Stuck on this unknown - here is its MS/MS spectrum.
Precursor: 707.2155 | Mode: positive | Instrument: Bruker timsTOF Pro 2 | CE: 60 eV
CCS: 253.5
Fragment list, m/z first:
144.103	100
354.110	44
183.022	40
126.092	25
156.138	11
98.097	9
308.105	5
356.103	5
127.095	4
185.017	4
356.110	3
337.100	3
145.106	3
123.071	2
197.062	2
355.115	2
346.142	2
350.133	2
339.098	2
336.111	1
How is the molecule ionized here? [2M+H]+. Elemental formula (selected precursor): C34H41Cl2N2O10+. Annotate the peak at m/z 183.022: C9H8ClO2+. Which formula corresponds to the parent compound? C17H20ClNO5. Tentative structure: CC1CCC(C(=O)O)CN1C(=O)Cc1cc(Cl)c2c(c1)OCCO2.
